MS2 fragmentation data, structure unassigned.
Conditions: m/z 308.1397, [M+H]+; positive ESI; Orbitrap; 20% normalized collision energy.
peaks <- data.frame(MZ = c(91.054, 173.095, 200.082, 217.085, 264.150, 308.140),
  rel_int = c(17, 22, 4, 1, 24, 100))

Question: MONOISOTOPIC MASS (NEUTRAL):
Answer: 307.1321
Question: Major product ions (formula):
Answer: 264.150 C17H18N3+; 200.082 C11H10N3O+; 91.054 C7H7+
Question: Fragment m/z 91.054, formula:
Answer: C7H7+
Question: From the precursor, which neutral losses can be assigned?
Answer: CO2 (carbon dioxide) to 264.150
Question: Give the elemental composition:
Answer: C18H17N3O2
Question: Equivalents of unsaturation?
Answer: 12
Question: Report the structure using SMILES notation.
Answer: Cc1cc(NNC(=O)OCc2ccccc2)c2ccccc2n1
